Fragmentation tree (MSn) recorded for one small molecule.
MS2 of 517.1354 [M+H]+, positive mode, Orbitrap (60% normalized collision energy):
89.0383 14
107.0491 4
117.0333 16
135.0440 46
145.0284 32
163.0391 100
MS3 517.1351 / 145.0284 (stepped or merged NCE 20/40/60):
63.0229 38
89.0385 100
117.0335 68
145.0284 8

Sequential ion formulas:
C25H25O12+, minus C16H20O10 gives C9H5O2+
Anyone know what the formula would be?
C25H24O12
State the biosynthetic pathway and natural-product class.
Shikimates and Phenylpropanoids / Phenylpropanoids (C6-C3)
Q: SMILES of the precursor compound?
c1c(C=CC(=O)OC2(C(=O)O)CC(O)C(O)C(OC(=O)C=Cc3ccc(O)c(O)c3)C2)ccc(O)c1O
What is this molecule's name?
Cynarin
source_family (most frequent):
Asteraceae
